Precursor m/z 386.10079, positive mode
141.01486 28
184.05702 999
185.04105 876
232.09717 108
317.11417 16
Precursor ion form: [M+H]+
From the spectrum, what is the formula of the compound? C18H15F4NO4
Formula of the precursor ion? C18H16F4NO4+
Unsaturation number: 10
Identify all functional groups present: ester; amide; benzene ring; aryl fluoride
Elucidated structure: O=C(NCCOCCOC(=O)c1ccc(F)c(F)c1)c1ccc(F)c(F)c1
MS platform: Orbitrap ID-X
Energy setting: 20% (normalized)
